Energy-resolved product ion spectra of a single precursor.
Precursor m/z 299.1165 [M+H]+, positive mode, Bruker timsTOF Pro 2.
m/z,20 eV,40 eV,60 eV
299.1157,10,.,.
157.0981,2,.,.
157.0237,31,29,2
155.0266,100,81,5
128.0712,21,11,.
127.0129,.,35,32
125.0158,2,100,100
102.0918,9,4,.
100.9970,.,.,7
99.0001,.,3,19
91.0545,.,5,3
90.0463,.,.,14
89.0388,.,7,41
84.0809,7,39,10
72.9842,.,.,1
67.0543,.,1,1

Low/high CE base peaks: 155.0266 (C8H8ClO+) / 125.0158 (C7H6Cl+).
FRAGMENTS	155.0266 C8H8ClO+, 128.0712 C6H10NO2+, 125.0158 C7H6Cl+, 99.0001 C5H4Cl+, 90.0463 C7H6+, 89.0388 C7H5+, 84.0809 C5H10N+
FORMULA	C14H19ClN2O3
SMILES	COc1cc(Cl)ccc1CNC(=O)N1CCCC(O)C1
